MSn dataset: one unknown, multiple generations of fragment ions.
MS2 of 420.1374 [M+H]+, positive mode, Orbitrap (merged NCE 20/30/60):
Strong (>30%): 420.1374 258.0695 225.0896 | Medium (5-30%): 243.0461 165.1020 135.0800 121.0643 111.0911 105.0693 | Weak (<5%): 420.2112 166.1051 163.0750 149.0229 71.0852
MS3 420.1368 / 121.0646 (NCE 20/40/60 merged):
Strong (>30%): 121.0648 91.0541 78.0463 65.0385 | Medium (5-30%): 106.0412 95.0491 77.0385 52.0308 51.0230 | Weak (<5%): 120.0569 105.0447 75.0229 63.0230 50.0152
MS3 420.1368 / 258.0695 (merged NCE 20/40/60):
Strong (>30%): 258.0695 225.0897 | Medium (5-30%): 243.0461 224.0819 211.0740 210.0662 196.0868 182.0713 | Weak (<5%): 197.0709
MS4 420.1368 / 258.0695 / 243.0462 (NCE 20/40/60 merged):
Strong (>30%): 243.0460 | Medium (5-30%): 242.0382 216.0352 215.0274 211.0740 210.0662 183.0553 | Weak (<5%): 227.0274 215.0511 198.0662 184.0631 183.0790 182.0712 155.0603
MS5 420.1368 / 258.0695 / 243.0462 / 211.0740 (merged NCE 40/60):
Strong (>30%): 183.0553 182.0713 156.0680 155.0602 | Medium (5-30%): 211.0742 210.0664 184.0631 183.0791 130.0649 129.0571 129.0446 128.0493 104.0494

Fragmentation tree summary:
C23H22N3O3S+, minus C15H13N3O2S gives C8H9O+
C23H22N3O3S+, minus C10H10O2 gives C13H12N3OS+, minus CH3 gives C12H9N3OS+, minus S gives C12H9N3O+
1. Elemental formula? C23H21N3O3S
2. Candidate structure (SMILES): COc1cccc(CCC(=O)Nc2ccc3c(c2)Sc2ncccc2C(=O)N3C)c1
